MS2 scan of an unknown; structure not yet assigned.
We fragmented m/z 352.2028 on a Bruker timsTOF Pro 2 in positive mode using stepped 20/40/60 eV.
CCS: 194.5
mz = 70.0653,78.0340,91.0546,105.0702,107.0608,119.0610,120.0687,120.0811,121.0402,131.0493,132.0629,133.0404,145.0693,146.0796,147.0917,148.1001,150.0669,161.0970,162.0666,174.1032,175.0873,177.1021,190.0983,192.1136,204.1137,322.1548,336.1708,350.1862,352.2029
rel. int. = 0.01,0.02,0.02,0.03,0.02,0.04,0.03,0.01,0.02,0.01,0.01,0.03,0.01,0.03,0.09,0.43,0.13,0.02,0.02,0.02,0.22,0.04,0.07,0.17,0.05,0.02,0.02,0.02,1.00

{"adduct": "[M+H]+", "formula": "C21H25N3O2", "name": "N-{[1-(2-methoxyphenyl)cyclopropyl]methyl}-6-(pyrrolidin-1-yl)pyridine-3-carboxamide", "smiles": "COc1ccccc1C1(CNC(=O)c2ccc(N3CCCC3)nc2)CC1"}
